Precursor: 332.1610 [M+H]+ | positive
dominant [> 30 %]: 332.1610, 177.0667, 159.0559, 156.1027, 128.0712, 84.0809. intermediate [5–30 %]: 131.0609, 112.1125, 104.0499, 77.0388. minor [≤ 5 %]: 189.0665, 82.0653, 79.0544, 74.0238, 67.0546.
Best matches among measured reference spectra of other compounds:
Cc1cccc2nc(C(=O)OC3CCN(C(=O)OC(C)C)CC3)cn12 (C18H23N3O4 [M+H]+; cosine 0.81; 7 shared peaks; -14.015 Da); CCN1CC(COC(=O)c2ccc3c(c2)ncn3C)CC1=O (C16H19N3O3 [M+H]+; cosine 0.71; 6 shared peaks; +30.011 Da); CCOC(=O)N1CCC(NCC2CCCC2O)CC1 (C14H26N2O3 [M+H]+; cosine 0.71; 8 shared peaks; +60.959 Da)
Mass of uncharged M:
331.1532
Possible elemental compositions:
C17H21N3O4 (+1.6 ppm), C10H18FN9O3 (+6.2 ppm), C16H24F2NO2P (+7.4 ppm); 43 CHNOPSFCl formulas within 10 ppm
Which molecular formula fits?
C17H21N3O4
Peak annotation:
177.0667 C9H9N2O2+, 159.0559 C9H7N2O+, 156.1027 C8H14NO2+, 128.0712 C6H10NO2+, 84.0809 C5H10N+
Structure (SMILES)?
N1(C(=O)OCC)CCC(OC(=O)c2cn3ccc(C)cc3n2)CC1
Instrument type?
Bruker timsTOF Pro 2
Which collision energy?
20/40/60 eV combined
CCS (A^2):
174.1
